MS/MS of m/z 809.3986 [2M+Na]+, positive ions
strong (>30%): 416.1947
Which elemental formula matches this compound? C23H27N3O3
Label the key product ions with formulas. 416.1947 C23H27N3NaO3+
Which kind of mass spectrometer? Bruker timsTOF Pro 2
Energy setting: 40 eV
Collision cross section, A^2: 284.6
